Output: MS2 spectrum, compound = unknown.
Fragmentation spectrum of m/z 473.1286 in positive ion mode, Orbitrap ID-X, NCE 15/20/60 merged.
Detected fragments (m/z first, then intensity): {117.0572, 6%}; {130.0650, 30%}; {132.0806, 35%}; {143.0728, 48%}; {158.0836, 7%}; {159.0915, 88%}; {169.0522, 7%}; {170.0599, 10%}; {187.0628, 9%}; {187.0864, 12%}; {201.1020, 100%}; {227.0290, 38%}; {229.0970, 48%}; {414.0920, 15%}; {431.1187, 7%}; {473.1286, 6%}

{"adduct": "[M+H]+", "neutral_mass": "472.1222", "precursor_ion": "C22H19F6N2O3+", "fragments": "229.0970 C13H13N2O2+; 201.1020 C12H13N2O+; 159.0915 C10H11N2+", "diagnostic_ions": "159.0915 = tryptophan immonium, 130.0650 = indolylmethyl (quinolinium)", "formula": "C22H18F6N2O3", "rdbe": "12", "class": "Amino acids, peptides, and analogues", "groups": "ester; amide; benzene ring; indole; trifluoromethyl", "smiles": "CC(=O)NC(Cc1c[nH]c2ccccc12)C(=O)OCc1cc(C(F)(F)F)cc(C(F)(F)F)c1"}
